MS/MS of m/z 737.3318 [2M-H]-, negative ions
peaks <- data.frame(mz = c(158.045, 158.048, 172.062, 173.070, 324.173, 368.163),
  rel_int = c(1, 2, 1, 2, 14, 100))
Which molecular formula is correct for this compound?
C20H23N3O4
Assigned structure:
c1cc(-n2ccc(CNC(=O)C34CCC(C(=O)O)(CC3)C4)n2)ccc1OC
Name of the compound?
4-({[1-(4-methoxyphenyl)-1H-pyrazol-3-yl]methyl}carbamoyl)bicyclo[2.2.1]heptane-1-carboxylic acid
Which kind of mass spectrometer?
Bruker timsTOF Pro 2
Collision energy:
60 eV
Collision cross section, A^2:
261.6
